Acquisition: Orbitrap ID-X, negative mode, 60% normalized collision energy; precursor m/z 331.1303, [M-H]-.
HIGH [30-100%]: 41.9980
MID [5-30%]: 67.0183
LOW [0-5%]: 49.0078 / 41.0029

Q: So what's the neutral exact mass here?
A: 332.1372
Q: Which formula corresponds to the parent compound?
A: C17H20N2O5
Q: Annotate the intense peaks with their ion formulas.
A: 67.0183 C4H3O-, 49.0078 C4H-, 41.9980 CNO-, 41.0029 C2HO-
Q: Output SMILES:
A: COc1cc(OC)cc(C(=O)NCCCNC(=O)c2ccco2)c1
